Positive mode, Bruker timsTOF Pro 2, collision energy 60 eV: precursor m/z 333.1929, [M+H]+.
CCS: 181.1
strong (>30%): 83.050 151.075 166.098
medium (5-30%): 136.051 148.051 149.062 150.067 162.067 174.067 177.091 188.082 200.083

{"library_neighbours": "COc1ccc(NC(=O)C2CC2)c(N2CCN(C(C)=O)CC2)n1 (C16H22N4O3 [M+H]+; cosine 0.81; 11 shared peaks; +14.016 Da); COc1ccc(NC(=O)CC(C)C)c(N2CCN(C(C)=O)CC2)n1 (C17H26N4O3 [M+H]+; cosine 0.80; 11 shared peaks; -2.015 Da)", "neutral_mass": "332.1848", "candidate_formulas": "C17H24N4O3 (+2.4 ppm), C15H26F2N4S (+3.0 ppm), C14H25F5N2O (-9.3 ppm), C15H23F3N4O (+9.7 ppm); 25 CHNOPSFCl formulas within 10 ppm", "formula": "C17H24N4O3", "precursor_ion": "C17H25N4O3+", "smiles": "c1(OC)ccc(NC(=O)C2CC2C)c(N2CCN(C(C)=O)CC2)n1"}
